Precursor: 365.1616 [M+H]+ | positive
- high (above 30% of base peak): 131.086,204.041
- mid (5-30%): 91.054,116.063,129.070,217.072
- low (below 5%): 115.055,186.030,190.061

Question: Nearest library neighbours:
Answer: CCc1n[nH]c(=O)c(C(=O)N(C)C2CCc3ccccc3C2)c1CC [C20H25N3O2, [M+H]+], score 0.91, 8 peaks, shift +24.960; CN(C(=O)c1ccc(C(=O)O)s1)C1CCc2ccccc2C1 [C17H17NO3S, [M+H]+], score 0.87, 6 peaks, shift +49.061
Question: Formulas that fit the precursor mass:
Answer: C12H22ClFN8O2 (+1.4 ppm), C20H20N4O3 (+2.2 ppm), C18H22F2N4S (+2.7 ppm), C13H17FN10O2 (+6.4 ppm), C12H27ClF2N4O2S (+8.8 ppm); 81 CHNOPSFCl formulas within 10 ppm
Question: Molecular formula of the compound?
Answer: C20H20N4O3
Question: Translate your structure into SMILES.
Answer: Cc1cc(C(=O)N(C)C2CCc3ccccc3C2)nc2nc(O)[nH]c(=O)c12
Question: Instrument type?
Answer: Bruker timsTOF Pro 2
Question: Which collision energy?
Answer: 40 eV
Question: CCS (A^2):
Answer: 186.5
